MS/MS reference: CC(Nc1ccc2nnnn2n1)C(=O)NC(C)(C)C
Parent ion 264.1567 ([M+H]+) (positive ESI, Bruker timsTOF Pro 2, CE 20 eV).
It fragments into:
264.1575 (I=100) = C11H18N7O+
163.0734 (I=44) = C6H7N6+
129.1153 (I=17)
137.0828 (I=14)
152.0824 (I=8)
107.0610 (I=6) = C6H7N2+
208.0946 (I=5) = C7H10N7O+
73.0525 (I=4)
124.0872 (I=4)
97.0397 (I=3)
